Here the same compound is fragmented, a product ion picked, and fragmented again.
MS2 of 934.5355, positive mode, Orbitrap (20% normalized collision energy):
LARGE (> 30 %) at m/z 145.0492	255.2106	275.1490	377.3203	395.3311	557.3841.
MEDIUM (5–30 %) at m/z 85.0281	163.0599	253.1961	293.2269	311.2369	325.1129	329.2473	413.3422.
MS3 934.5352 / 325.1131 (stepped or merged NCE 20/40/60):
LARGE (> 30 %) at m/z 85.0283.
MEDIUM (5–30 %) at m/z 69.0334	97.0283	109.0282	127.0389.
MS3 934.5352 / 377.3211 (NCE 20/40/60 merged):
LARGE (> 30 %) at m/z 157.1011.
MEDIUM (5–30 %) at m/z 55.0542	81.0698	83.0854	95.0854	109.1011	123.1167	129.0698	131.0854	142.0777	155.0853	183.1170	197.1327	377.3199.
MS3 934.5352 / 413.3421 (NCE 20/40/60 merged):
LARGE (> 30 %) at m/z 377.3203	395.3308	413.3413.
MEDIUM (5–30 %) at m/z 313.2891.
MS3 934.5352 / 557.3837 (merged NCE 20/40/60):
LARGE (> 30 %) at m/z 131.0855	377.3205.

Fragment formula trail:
C46H80NO18+, minus C34H59NO8 gives C12H21O10+
C46H80NO18+, minus C12H27NO12 gives C34H53O6+
Q: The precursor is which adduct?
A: [M+NH4]+
Q: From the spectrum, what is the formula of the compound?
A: C46H76O18
Q: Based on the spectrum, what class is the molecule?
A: Steroids and steroid derivatives / Steroidal glycosides
Q: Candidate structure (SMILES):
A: CC(C)=C(C)CC(OC1OC(CO)C(O)C(O)C1O)C(C)C1CCC2C3CC=C4CC(OC5OC(COC6OC(CO)C(O)C(O)C6O)C(O)C(O)C5O)CC(O)C4(C)C3CCC12C
Q: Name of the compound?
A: challenge-130
